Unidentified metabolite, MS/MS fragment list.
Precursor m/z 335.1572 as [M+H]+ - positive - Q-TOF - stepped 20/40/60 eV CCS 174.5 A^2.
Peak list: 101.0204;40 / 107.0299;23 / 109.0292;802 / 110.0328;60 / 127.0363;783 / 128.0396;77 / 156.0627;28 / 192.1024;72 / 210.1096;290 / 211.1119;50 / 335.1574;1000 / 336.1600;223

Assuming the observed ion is [M+H]+, M is 335.1572 - 1.0073 = 334.1499 Da.
Accurate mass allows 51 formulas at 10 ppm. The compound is C18H20F2N2O2 (+1.9 ppm, 9 rings plus double bonds).
Here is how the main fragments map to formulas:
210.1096 C12H14F2N+, loss of C6H7NO2
192.1024 C11H14NO2+, loss of C7H7F2N
127.0363 C7H5F2+, loss of C11H16N2O2
109.0292 C6H5O2+, loss of C12H16F2N2
Solution: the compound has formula C18H20F2N2O2 and SMILES C1CC(NC(=O)c2ccoc2C)CCN1Cc1cccc(F)c1F.
